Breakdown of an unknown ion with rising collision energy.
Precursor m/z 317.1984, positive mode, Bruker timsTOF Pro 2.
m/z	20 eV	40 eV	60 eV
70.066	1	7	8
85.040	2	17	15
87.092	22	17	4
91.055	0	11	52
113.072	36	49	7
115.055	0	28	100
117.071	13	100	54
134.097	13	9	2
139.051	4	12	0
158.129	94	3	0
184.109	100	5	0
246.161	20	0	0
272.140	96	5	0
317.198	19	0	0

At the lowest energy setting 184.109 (C8H14N3O2+) is the base peak; at the highest, 115.055 (C9H7+) is.
- Ionized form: [M+H]+
- Annotated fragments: 272.140 C15H18N3O2+, 246.161 C14H20N3O+, 184.109 C8H14N3O2+, 158.129 C7H16N3O+, 139.051 C6H7N2O2+, 134.097 C9H12N+, 117.071 C9H9+, 115.055 C9H7+
- What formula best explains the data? C17H24N4O2
- Suggested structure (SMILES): CCNC(=O)N1CCC(NC(=O)NC2CC2c2ccccc2)C1
